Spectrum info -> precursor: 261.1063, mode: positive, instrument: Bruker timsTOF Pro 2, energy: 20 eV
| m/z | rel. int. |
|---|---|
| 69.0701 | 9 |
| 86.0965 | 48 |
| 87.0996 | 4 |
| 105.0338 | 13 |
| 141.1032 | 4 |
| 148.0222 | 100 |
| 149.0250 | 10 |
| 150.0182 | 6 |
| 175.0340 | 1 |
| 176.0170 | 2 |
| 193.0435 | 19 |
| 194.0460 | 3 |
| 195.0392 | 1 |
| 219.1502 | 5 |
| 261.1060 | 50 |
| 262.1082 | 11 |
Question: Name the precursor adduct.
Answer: [M+H]+
Question: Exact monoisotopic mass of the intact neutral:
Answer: 260.0983
Question: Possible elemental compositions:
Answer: C14H16N2OS (+2.7 ppm), C11H14F6 (-3.6 ppm), C12H21O2PS (-3.7 ppm); 24 CHNOPSFCl formulas within 10 ppm
Question: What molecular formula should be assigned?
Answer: C14H16N2OS
Question: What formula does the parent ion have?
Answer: C14H17N2OS+
Question: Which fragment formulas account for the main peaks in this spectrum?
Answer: 193.0435 C9H9N2OS+, 148.0222 C8H6NS+, 86.0965 C5H12N+, 69.0701 C5H9+
Question: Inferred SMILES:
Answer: C1CC(CNC(=O)CSc2ccccc2C#N)C1
